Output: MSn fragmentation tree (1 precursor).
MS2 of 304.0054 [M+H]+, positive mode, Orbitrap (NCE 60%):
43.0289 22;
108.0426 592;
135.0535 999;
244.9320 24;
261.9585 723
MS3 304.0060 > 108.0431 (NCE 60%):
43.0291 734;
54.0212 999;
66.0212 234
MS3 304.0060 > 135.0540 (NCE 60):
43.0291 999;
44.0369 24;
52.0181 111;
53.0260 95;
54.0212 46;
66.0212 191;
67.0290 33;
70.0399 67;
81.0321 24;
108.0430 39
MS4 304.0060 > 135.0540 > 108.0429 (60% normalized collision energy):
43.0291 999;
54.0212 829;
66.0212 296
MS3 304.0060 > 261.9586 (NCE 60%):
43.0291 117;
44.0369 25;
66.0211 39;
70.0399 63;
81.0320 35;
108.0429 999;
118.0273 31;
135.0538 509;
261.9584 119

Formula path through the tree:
C8H11IN5+ -(C3H6I)-> C5H5N5+ -(CHN)-> C4H4N4+
C8H11IN5+ -(C3H6)-> C5H5IN5+
1. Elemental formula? C8H10IN5
2. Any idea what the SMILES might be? c12ncnc(N)c1c(I)nn2C(C)C
